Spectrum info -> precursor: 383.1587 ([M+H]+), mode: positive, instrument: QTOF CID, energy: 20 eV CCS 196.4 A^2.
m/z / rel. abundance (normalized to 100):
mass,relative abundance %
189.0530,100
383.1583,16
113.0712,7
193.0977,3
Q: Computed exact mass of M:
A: 382.1504
Q: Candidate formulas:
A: C15H23N6O4P (-1.1 ppm), C19H21F3N2O3 (+2.6 ppm), C14H19F5N6O (-6.9 ppm), C11H20F6N6O2 (-9.9 ppm); 108 CHNOPSFCl formulas within 10 ppm
Q: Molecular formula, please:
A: C19H21F3N2O3
Q: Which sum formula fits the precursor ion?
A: C19H22F3N2O3+
Q: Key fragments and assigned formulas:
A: 189.0530 C9H8F3O+; 113.0712 C5H9N2O+
Q: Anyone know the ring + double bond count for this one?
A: 9
Q: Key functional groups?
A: amide; tertiary amine; benzene ring; piperazine; furan; trifluoromethyl
Q: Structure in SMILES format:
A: Cc1ccoc1C(=O)N1CCN(Cc2ccc(OCC(F)(F)F)cc2)CC1
Q: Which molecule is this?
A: 1-(3-methylfuran-2-carbonyl)-4-{[4-(2,2,2-trifluoroethoxy)phenyl]methyl}piperazine
